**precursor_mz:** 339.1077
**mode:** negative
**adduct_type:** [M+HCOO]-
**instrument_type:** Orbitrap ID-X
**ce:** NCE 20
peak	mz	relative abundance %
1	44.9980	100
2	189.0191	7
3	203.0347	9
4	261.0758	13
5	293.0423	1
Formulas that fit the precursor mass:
C14H13F3N4 (+0.9 ppm), C15H18O6 (-2.9 ppm), C11H14F4N4O (-3.0 ppm); 15 CHNOPSFCl formulas within 5 ppm
Proposed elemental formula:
C15H18O6
Fragment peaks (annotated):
261.0758 C14H13O5-, 203.0347 C11H7O4-, 189.0191 C10H5O4-
Hydrogen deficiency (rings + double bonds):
7
Is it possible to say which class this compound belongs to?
Phenylpropanoids and polyketides / Coumarins and derivatives
Record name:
Angelitriol
Translate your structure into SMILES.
COc1cc2oc(=O)ccc2cc1C(O)C(O)C(C)(C)O
Genus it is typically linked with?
Angelica
